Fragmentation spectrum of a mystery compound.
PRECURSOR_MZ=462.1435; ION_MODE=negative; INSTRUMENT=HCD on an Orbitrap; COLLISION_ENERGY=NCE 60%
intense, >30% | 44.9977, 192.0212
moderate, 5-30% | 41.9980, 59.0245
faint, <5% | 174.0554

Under [M+HCOO]-, neutral M equals 462.1435 - 44.9982 = 417.1453 Da.
formula_candidates=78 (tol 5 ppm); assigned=C21H24ClN3O4; error=-0.6 ppm; rdbe=11
Fragment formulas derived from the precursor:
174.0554 C10H8NO2-, loss of C12H17ClN2O4
59.0245 CH3N2O-, loss of C21H22ClNO5
41.9980 CNO-, loss of C21H25ClN2O5; cyanate
Taken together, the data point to COc1ccc(CCNC(=O)NC2CC(=O)N(c3ccc(Cl)cc3)C2)cc1OC (C21H24ClN3O4).
